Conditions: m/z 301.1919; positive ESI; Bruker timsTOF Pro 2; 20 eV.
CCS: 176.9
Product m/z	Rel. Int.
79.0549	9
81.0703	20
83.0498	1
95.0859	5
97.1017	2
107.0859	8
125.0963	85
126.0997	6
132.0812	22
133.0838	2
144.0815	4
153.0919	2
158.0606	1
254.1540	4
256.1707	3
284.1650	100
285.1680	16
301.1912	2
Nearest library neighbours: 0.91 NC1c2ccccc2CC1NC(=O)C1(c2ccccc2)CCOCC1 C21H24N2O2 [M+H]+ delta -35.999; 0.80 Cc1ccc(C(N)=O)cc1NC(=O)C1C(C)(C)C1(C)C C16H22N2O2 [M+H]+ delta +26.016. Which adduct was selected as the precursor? [M+H]+. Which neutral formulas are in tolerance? C13H27F3N2S (-0.3 ppm), C9H26FN6O2P (+2.4 ppm), C18H24N2O2 (+2.8 ppm), C17H29ClO2 (-3.3 ppm), C13H25ClN6 (+5.7 ppm); 17 CHNOPSFCl formulas within 10 ppm. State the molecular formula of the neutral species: C18H24N2O2. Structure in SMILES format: NC1c2ccccc2CC1NC(=O)C1(C2CC2)CCOCC1.
